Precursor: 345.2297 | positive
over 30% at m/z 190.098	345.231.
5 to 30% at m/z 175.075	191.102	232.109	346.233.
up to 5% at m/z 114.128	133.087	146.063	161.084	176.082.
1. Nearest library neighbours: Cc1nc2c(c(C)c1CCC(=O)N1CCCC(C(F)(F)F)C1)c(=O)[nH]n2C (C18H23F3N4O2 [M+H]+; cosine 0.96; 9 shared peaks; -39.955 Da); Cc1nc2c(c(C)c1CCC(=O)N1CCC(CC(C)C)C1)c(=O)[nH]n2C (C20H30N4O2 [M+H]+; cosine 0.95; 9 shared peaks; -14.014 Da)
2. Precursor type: [M+H]+
3. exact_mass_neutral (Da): 344.2212
4. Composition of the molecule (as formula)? C19H28N4O2
5. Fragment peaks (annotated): 232.109 C12H14N3O2+, 190.098 C10H12N3O+, 114.128 C7H16N+
6. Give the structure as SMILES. C(=O)(CCc1c(C)nc2c(c1C)c(=O)[nH]n2C)N1CCCCC(C)C1
7. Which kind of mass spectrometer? Bruker timsTOF Pro 2
8. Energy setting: 20/40/60 eV combined
